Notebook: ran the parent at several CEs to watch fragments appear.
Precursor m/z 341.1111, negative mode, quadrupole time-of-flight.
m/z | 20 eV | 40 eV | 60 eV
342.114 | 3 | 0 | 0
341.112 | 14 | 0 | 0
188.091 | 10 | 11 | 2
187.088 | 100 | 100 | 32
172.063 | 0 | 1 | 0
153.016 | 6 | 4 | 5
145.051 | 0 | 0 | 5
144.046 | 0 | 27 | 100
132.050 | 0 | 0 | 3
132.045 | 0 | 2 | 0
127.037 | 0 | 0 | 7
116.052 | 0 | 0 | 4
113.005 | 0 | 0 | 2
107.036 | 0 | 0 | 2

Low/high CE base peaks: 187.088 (C11H11N2O-) / 144.046 (C9H6NO-).
1. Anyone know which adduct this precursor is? [M-H]-
2. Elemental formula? C19H16F2N2O2
3. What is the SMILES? O=C(Cc1cc(F)ccc1F)N1CCC2(C1)C(=O)Nc1ccccc12
